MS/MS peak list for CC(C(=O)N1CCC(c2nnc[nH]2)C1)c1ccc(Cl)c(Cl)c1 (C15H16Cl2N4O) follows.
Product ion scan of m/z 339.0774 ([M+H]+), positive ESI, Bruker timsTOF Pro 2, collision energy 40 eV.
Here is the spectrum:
w [below 5%] | 101.0385 [C8H5+],108.0567
m [5-30%] | 102.0471 [C8H6+],137.0832
s [above 30% of base peak] | 110.0719 [C5H8N3+],137.0158 [C8H6Cl+],139.0983 [C6H11N4+],172.9920 [C8H7Cl2+]
